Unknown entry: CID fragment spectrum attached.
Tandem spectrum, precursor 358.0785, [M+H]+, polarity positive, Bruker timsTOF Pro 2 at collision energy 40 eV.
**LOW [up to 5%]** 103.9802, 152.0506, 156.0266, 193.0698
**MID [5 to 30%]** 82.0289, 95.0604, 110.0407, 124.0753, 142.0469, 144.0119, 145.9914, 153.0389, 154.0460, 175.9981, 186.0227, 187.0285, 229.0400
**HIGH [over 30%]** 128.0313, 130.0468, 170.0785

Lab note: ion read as [M+H]+, so M = 358.0785 - 1.0073 = 357.0712 Da.
Q: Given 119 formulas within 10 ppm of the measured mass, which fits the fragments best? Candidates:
C13H19ClF2NO4P +1.1 ppm, 94%
C13H13F2N5O3S +1.4 ppm, 100%
C10H14F3N5O4S -1.8 ppm, 97%
C8H8F5N9O2 -2.5 ppm, 96%
C11H15F3N3O5P +3.0 ppm, 97%
Chosen: C13H13F2N5O3S. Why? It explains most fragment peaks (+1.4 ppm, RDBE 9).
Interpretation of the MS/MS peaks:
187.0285 C5H7N4O2S+, loss of C8H7F2NO
154.0460 C8H6F2N+, loss of C5H8N4O3S
142.0469 C7H6F2N+, loss of C6H8N4O3S
130.0468 C6H6F2N+, loss of C7H8N4O3S
128.0313 C6H4F2N+, loss of C7H10N4O3S
Give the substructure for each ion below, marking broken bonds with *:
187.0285 *S(=O)(=O)Cc1nnnn1C1CC1
130.0468 *Nc1ccc(F)cc1F
128.0313 *Nc1ccc(F)cc1F
Taken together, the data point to O=C(CS(=O)(=O)Cc1nnnn1C1CC1)Nc1ccc(F)cc1F (C13H13F2N5O3S).
